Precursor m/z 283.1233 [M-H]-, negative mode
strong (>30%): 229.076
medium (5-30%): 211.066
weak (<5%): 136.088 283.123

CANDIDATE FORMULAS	C12H20N4O2S (-0.4 ppm), C13H26Cl2O2 (-1.4 ppm), C7H15F3N8O (-5.3 ppm), C12H25FO2S2 (+9.1 ppm); 26 CHNOPSFCl formulas within 10 ppm
FORMULA	C12H20N4O2S
FRAGMENTS	229.076 C8H13N4O2S-, 211.066 C8H11N4OS-, 136.088 C7H10N3-
SMILES	C=CCCS(=O)(=O)NCc1nnc(C2CCC2)n1C
INSTRUMENT	Bruker timsTOF Pro 2
COLLISION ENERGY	20 eV
CCS	172.0
